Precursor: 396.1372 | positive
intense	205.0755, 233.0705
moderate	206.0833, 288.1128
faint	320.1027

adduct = [M+H]+
formula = C21H21N3O3S
precursor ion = C21H22N3O3S+
class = Carboxylic acids and derivatives / Amino acids, peptides, and analogues
smiles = c1cccnc1-c1cc(C(=O)NC(CCSC)C(=O)OC)c2ccccc2n1
instrument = Orbitrap ID-X
collision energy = NCE 45%
